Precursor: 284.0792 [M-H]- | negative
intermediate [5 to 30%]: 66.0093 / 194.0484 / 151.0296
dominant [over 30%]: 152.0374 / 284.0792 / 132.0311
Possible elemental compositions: C12H19Cl2F2N (+0.8 ppm), C13H11N5O3 (+1.0 ppm), C8H14F3N5OS (-2.2 ppm), C10H12FN5O4 (-3.0 ppm), C10H15ClF3N3O (+3.2 ppm); 14 CHNOPSFCl formulas within 5 ppm. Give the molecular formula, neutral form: C10H12FN5O4. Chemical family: Nucleosides, nucleotides, and analogues > Purine nucleosides. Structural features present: alcohol, imidazole, pyrimidine, aryl fluoride. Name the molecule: Fludarabine. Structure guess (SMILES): n1c(F)nc(N)c2ncn(C3OC(CO)C(O)C3O)c12. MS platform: Orbitrap ID-X. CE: merged NCE 20/30/60.
